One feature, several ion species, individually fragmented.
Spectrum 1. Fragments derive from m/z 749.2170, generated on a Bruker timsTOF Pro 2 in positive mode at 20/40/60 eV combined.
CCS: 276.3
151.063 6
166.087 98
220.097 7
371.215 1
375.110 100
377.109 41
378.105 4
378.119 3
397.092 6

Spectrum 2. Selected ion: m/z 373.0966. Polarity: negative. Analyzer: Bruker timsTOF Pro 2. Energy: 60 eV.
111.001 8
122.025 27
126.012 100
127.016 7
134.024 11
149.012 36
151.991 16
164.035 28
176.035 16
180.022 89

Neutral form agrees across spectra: 374.1049 from 749.2170 as [2M+H]+, 374.1039 from 373.0966 as [M-H]-.
FORMULA	C19H19ClN2O4
FRAGMENTS	from the [M-H]- precursor, 180.022 C9H7ClNO-, 176.035 C9H6NO3-, 164.035 C8H6NO3-, 151.991 C7H3ClNO-, 126.012 C6H5ClN-
SMILES	COc1ccc(N2CC(C(=O)Nc3ccc(Cl)cc3)CC2=O)c(OC)c1
